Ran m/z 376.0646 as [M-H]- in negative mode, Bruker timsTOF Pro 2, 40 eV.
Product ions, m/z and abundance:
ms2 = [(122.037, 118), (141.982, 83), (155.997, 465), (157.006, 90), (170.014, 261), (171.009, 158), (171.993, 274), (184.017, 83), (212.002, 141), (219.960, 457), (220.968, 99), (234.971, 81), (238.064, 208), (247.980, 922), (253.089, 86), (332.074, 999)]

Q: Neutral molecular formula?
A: C15H20ClNO6S
Q: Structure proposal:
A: OC(=O)CC1CCCCN1S(=O)(=O)c1cc(OC)c(OC)cc1Cl
